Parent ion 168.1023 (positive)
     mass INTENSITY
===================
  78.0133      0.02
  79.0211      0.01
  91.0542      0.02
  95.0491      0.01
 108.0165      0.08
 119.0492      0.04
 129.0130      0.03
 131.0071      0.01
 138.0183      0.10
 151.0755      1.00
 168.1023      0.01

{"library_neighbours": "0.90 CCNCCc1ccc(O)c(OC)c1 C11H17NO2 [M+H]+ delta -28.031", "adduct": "[M+H]+", "candidate_formulas": "C9H13NO2 (+2.4 ppm), C6H14FNO3 (-4.5 ppm)", "formula": "C9H13NO2", "neutral_losses": "H3N (ammonia) to 151.0755", "class": "Phenols / Methoxyphenols", "groups": "phenol; methoxy; primary amine; benzene ring", "smiles": "NCCc1ccc(O)c(OC)c1", "name": "4-(2-Aminoethyl)-2-methoxyphenol", "instrument": "Orbitrap ID-X", "collision_energy": "15% (normalized)"}
